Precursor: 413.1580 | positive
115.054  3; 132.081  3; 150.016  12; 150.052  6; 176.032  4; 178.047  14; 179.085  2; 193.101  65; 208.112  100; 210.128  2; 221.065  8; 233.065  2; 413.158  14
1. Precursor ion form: [M+H]+
2. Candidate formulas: C18H24F4O6 (-0.4 ppm), C22H19F3N4O (-0.9 ppm), C20H24F3N2O2P (-4.9 ppm); 80 CHNOPSFCl formulas within 5 ppm
3. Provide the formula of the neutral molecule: C22H19F3N4O
4. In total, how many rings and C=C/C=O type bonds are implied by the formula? 14
5. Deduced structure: O=C(c1nnn(C2CC2)c1C(F)(F)F)N1Cc2ccccc2C(c2ccccc2)C1
6. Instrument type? Orbitrap ID-X
7. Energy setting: NCE 20
